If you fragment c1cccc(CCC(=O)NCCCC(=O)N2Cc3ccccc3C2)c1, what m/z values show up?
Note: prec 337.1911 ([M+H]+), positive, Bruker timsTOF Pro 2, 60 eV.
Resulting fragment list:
146.061[100], 86.060[51], 91.055[45]
105.070[37], 118.066[24], 119.049[23]
188.108[22], 120.081[16], 77.039[9]
117.058[9], 93.070[8], 79.054[7]
103.055[7], 128.050[6], 187.124[2]
69.034[2]
